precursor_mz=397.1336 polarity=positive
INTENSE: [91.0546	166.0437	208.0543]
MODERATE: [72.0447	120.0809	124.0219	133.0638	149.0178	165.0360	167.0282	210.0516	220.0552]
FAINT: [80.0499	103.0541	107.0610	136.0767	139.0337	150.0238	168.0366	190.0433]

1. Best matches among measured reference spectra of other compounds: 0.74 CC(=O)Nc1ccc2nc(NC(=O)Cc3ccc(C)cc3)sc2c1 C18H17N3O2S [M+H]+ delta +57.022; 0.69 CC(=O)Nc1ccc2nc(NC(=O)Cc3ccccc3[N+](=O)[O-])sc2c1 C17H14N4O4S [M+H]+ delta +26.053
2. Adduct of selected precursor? [M+H]+
3. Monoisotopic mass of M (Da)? 396.1256
4. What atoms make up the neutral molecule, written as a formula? C20H20N4O3S
5. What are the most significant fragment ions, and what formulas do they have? 220.0552 C10H10N3OS+; 208.0543 C9H10N3OS+; 166.0437 C7H8N3S+; 149.0178 C7H5N2S+; 133.0638 C9H9O+; 120.0809 C8H10N+; 91.0546 C7H7+; 72.0447 C3H6NO+
6. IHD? 13
7. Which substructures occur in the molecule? amide; benzene ring; thiazole
8. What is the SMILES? CC(=O)Nc1ccc2nc(NC(=O)CCNC(=O)Cc3ccccc3)sc2c1
9. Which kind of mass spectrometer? Bruker timsTOF Pro 2
10. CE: 60 eV
11. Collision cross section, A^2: 201.7
